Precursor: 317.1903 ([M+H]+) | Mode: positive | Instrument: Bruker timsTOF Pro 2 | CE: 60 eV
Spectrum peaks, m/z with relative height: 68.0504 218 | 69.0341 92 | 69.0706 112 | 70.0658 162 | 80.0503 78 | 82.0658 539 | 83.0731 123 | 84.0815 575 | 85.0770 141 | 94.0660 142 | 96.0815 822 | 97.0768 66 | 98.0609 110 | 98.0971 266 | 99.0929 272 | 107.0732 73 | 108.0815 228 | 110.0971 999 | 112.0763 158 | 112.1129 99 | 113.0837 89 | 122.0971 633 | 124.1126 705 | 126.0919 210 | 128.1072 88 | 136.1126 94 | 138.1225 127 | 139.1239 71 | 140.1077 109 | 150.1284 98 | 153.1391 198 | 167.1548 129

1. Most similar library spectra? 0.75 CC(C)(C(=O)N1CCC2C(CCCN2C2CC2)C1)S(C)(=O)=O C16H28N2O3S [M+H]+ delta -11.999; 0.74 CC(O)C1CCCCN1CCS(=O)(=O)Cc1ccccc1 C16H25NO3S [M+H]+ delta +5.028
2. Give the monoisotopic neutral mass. 316.1821
3. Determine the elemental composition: C15H28N2O3S
4. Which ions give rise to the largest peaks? 124.1126 C8H14N+, 122.0971 C8H12N+, 110.0971 C7H12N+, 96.0815 C6H10N+, 84.0815 C5H10N+
5. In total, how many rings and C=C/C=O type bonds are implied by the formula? 3
6. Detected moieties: amide; sulfone; tertiary amine
7. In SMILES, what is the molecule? CC(C)(C(=O)N1CCCN(C2CCCC2)CC1)S(C)(=O)=O
